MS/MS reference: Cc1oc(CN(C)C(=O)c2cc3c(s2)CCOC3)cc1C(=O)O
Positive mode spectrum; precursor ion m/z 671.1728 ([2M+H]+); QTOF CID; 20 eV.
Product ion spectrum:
over 30%:
336.0905
5 to 30%:
167.0164; 210.0585
up to 5%:
198.0589
